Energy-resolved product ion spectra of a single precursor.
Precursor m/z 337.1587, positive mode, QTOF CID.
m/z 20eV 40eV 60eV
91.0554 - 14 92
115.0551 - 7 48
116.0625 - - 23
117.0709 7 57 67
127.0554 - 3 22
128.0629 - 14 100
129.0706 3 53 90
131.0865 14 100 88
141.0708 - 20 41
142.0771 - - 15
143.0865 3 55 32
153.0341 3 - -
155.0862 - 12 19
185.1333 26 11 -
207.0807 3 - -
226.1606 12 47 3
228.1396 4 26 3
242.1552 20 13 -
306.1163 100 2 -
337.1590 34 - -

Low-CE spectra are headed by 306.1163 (C16H20NO3S+); high-CE spectra are headed by 128.0629 (C10H8+).
Question: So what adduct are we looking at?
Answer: [M+H]+
Question: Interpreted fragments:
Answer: 306.1163 C16H20NO3S+; 242.1552 C16H20NO+; 228.1396 C15H18NO+; 226.1606 C16H20N+; 185.1333 C14H17+; 155.0862 C12H11+; 143.0865 C11H11+; 141.0708 C11H9+
Question: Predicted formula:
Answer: C17H24N2O3S
Question: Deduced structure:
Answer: CNS(=O)(=O)CC(=O)N1CCCC1C1CCCc2ccccc21
